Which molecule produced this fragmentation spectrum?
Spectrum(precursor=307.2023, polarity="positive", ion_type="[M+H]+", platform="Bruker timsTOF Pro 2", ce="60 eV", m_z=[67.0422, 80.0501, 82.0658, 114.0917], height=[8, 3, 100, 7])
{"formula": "C17H26N2O3", "smiles": "COc1ccc(C)cc1CCNC(=O)C1CC(OC)CN1C"}
